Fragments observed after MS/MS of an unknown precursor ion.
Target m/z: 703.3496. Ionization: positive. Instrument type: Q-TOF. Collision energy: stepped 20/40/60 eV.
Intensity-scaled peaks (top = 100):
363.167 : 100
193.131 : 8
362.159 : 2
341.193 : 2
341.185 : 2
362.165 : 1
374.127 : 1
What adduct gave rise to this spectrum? [2M+Na]+. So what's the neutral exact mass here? 340.1787. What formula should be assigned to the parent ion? C40H48N4NaO6+. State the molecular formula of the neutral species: C20H24N2O3. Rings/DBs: 10. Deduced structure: CC(C)NC(=O)C1CCN(C(=O)c2cc3ccccc3cc2O)CC1.
